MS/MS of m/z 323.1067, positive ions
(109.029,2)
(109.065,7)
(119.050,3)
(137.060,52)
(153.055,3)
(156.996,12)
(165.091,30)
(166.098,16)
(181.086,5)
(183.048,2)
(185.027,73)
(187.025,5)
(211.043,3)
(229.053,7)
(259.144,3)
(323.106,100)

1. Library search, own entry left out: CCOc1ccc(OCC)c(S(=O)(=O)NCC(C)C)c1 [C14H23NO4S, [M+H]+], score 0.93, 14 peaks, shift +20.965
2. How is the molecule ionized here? [M+H]+
3. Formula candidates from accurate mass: C15H18N2O4S (+2.2 ppm), C20H15FO3 (-3.4 ppm), C10H18F4N2O3S (+6.2 ppm), C12H14N6O5 (-9.8 ppm); 71 CHNOPSFCl formulas within 10 ppm
4. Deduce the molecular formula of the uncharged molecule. C15H18N2O4S
5. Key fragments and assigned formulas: 185.027 C8H9O3S+; 165.091 C10H13O2+; 137.060 C8H9O2+
6. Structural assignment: CCOc1ccc(OCC)c(S(=O)(=O)Nc2ccccn2)c1
7. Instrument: Bruker timsTOF Pro 2
8. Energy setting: 20 eV
9. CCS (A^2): 173.4
